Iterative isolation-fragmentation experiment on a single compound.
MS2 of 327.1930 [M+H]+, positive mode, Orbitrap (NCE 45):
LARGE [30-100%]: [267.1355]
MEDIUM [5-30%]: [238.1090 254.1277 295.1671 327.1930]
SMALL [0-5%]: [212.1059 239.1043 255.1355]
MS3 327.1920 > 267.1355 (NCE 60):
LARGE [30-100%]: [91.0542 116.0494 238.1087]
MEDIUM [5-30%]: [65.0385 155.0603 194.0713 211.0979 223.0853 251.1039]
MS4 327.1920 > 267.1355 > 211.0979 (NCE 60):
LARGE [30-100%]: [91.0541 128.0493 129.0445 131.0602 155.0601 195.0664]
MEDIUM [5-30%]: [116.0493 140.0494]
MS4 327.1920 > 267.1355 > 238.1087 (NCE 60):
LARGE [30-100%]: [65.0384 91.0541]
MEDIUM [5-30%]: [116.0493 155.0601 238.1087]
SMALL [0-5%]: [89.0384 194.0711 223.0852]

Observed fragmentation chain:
C17H23N6O+ -(C3H8O)-> C14H15N6+ -(C2H4N2)-> C12H11N4+
C17H23N6O+ -(C3H8O)-> C14H15N6+ -(CH3N)-> C13H12N5+
- Formula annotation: C17H22N6O
- Propose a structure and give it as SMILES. COCCCNc1nc(Nc2ccccc2C)c2cnn(C)c2n1
